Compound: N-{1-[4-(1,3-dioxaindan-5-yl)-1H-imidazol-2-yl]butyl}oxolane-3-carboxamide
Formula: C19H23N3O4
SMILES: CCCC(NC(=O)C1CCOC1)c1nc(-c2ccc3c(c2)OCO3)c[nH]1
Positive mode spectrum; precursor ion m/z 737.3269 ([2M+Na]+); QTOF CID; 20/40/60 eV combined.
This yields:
243.112 (191, C14H15N2O2+), 243.116 (123), 380.158 (999, C19H23N3NaO4+)
CCS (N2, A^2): 275.5
